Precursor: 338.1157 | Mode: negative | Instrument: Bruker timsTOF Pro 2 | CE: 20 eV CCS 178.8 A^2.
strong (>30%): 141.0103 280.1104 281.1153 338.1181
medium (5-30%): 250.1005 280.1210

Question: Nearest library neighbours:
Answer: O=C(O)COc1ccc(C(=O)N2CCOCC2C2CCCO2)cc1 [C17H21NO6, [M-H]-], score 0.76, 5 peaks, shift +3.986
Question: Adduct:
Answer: [M-H]-
Question: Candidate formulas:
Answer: C15H24ClF2NOS (-1.6 ppm), C17H22ClNO4 (-2.2 ppm), C18H18ClN5 (-6.2 ppm), C11H14FN9O3 (+7.7 ppm), C9H16F3N9S (+8.3 ppm); 59 CHNOPSFCl formulas within 10 ppm
Question: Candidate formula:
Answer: C17H22ClNO4
Question: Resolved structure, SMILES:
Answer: Cc1cc(Cl)ccc1OCC(=O)NCC1CC2CC1C(O)C2O
